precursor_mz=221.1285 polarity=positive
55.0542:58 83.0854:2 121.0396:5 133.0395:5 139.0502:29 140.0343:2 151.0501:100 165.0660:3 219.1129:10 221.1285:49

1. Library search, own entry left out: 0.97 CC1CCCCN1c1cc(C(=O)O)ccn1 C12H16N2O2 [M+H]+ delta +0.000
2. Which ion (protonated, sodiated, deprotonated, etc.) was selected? [M+H]+
3. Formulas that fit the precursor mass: C12H16N2O2 (+0.2 ppm), C7H17ClN6 (+4.1 ppm), C9H17FN2O3 (-5.0 ppm)
4. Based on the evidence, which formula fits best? C12H16N2O2
5. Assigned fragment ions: 151.0501 C7H7N2O2+; 139.0502 C6H7N2O2+; 55.0542 C4H7+
6. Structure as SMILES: c1(C(=O)O)ccc(N2CCCCCC2)nc1
7. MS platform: Orbitrap ID-X
8. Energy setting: 45% (normalized)
